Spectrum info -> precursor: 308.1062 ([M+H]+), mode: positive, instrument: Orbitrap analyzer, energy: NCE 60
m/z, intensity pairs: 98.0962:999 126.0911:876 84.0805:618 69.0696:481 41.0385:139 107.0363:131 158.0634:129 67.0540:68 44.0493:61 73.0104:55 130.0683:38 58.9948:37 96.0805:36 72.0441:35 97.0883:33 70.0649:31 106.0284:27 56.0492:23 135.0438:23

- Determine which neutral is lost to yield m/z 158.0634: C7H6N2O2
- What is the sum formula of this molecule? C14H17N3O3S
- Rings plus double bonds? 8
- Which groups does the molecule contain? lactam; thioether; furan
- Deduced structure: Cc1occc1-c1nnc(SCC2CCCN(C)C2=O)o1
